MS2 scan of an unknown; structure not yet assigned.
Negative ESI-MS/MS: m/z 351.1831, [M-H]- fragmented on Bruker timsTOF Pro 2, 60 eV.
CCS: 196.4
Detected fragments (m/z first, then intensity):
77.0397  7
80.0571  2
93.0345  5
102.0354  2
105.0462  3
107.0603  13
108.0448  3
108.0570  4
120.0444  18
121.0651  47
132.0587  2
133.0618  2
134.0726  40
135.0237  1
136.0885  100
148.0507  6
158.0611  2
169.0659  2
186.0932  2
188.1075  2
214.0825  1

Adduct [M-H]- -> M = 351.1831 + 1.0073 = 352.1904 Da
Mass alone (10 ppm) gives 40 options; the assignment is C20H24N4O2, error +1.3 ppm, RDBE 11.
Interpretation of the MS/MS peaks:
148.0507 C7H6N3O-, loss of C13H17NO
136.0885 C7H10N3-, loss of C13H13NO2
134.0726 C7H8N3-, loss of C13H15NO2
120.0444 C7H6NO-, loss of C13H17N3O
108.0570 C5H6N3-, loss of C15H17NO2
107.0603 C6H7N2-, loss of C14H16N2O2
93.0345 C6H5O-, loss of C14H18N4O
77.0397 C6H5-, loss of C14H18N4O2
Interpreted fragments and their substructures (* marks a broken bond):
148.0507 *C(=O)Nc1c2c(nn1*)CCC2
136.0885 *Nc1c2c(nn1C)CCC2
134.0726 *Nc1c2c(nn1C)CCC2
120.0444 *N(*)C(=O)c1ccccc1
It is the C20H24N4O2 compound drawn as Cn1nc2c(c1NC(=O)C1CCN(C(=O)c3ccccc3)CC1)CCC2.
